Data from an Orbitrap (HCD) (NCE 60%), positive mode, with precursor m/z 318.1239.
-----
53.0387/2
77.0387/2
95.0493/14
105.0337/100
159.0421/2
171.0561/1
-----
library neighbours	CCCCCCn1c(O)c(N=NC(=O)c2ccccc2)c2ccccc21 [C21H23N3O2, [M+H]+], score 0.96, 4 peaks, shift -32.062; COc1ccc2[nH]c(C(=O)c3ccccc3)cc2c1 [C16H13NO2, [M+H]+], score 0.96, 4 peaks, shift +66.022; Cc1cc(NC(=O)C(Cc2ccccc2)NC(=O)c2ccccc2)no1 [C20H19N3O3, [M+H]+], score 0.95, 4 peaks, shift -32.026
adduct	[M+H]+
neutral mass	317.1164
candidate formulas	C19H15N3O2 (+0.6 ppm), C11H25ClNO5P (+2.3 ppm), C16H19ClF3N (+2.6 ppm); 26 CHNOPSFCl formulas within 5 ppm
formula	C19H15N3O2
smiles	O=C(Nc1cccc(NC(=O)c2ccccc2)n1)c1ccccc1
